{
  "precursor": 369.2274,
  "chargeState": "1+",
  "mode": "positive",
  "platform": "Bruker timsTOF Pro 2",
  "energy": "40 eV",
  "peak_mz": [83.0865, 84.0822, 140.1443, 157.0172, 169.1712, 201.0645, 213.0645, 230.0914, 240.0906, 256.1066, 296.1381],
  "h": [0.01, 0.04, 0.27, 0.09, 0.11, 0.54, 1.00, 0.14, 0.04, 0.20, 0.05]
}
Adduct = [M+H]+
Formula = C19H27F3N4
Smiles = Cn1c(CNC2CC(C)(C)NC(C)(C)C2)nc2cc(C(F)(F)F)ccc21
